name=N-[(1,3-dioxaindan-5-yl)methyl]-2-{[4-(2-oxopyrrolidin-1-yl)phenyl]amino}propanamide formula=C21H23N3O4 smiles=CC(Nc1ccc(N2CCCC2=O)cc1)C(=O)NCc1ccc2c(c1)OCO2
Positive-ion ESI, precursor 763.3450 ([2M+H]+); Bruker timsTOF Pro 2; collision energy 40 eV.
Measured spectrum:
382.1768 53 C21H24N3O4+
337.1543 7 C20H21N2O3+
260.1415 4
204.1177 3
203.1186 27 C12H15N2O+
135.0450 100 C8H7O2+
